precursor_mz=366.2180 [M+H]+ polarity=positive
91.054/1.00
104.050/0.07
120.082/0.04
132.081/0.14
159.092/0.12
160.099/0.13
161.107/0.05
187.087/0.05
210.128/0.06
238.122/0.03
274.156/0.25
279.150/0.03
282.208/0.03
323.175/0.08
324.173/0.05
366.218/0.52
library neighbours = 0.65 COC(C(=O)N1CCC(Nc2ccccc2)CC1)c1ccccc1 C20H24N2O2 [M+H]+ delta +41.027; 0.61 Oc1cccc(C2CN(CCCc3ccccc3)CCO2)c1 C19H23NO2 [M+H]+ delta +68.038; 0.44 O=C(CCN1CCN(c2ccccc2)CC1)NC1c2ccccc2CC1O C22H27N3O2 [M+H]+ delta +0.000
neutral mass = 365.2103
formula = C22H27N3O2
fragments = 274.156 C15H20N3O2+, 160.099 C10H12N2+, 159.092 C10H11N2+, 132.081 C9H10N+, 91.054 C7H7+
diagnostic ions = 91.054 = benzyl/tropylium
rdbe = 11
smiles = N(Cc1ccccc1)(C(=O)C(=O)N1CCN(c2ccccc2)CC1)C(C)C
instrument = Bruker timsTOF Pro 2
collision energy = 20/40/60 eV combined
ccs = 186.5
